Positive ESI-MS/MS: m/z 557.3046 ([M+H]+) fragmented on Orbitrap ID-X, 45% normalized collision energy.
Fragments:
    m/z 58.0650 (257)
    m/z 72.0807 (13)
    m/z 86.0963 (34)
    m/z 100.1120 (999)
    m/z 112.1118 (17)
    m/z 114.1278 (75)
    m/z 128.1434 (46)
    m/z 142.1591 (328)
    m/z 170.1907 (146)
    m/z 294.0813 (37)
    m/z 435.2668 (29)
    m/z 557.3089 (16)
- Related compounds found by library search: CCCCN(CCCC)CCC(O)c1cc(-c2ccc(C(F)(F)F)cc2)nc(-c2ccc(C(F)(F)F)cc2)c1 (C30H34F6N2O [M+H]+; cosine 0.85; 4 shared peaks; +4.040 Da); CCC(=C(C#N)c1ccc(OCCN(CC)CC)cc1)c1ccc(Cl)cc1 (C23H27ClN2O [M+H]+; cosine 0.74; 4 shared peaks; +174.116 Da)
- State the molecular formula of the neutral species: C31H44N2O5S
- Detected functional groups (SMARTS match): ketone, tertiary amine, aniline nitrogen, sulfonamide, benzene ring, furan
- Top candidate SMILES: CCCCc1oc2ccc(NS(C)(=O)=O)cc2c1C(=O)c1ccc(OCCCN(CCCC)CCCC)cc1
- Putative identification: Dronedarone
